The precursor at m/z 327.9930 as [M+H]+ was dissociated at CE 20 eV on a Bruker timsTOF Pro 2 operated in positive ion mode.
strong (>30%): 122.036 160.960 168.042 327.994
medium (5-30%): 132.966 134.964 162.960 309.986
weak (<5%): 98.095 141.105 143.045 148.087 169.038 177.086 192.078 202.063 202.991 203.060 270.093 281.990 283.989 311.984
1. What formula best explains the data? C11H10BrN3O4
2. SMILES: Cc1cc(Br)oc1C(=O)Nc1ccn(CC(=O)O)n1
